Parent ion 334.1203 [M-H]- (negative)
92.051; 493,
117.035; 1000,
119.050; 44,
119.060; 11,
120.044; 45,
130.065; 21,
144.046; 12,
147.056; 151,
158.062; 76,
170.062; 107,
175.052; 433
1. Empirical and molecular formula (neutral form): C19H17N3O3
2. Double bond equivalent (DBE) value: 13
3. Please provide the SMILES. Cc1nc(-c2ccccc2)oc1C(=O)NCC(=O)Nc1ccccc1
4. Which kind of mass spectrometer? Bruker timsTOF Pro 2
5. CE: 40 eV
6. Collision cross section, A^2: 186.0
